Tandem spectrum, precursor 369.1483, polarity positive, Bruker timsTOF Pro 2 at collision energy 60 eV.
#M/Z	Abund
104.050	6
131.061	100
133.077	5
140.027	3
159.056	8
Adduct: [M+H]+
Formula: C20H21ClN4O
Smiles: c1[nH]c2ncccc2c1CC(=O)N1CCCN(c2ccccc2Cl)CC1
